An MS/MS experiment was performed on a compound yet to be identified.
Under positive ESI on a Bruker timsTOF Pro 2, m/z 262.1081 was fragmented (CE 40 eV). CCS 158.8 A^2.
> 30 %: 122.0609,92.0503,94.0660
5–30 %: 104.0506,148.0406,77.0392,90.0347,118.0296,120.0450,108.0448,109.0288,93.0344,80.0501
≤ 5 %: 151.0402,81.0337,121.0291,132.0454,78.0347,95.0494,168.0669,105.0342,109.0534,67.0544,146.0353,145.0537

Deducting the [M+H]+ adduct from the precursor gives 262.1081 - 1.0073 = 261.1008 Da.
There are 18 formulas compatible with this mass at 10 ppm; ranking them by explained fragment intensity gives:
C14H15NO4 +2.7 ppm, 99%
C7H12FN7O3 +8.6 ppm, 95%
C7H15N7O2S +0.1 ppm, 93%
On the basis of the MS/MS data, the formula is C14H15NO4 (+2.7 ppm; 8 rings and double bonds).
Interpreting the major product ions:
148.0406 C8H6NO2+, loss of C6H10O2
122.0609 C7H8NO+, loss of C7H8O3
120.0450 C7H6NO+, loss of C7H10O3
118.0296 C7H4NO+, loss of C7H12O3
104.0506 C7H6N+, loss of C7H10O4
94.0660 C6H8N+, loss of C8H8O4
92.0503 C6H6N+, loss of C8H10O4
90.0347 C6H4N+, loss of C8H12O4
77.0392 C6H5+, loss of C8H11NO4; phenyl
Fragment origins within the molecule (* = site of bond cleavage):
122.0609 *COc1cccc(N*)c1
118.0296 *C(=O)Nc1cccc(*)c1
94.0660 *Nc1cccc(*)c1
92.0503 *Nc1cccc(*)c1
The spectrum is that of 2-[3-(cyclopent-3-ene-1-amido)phenoxy]acetic acid, C14H15NO4, SMILES O=C(O)COc1cccc(NC(=O)C2CC=CC2)c1.
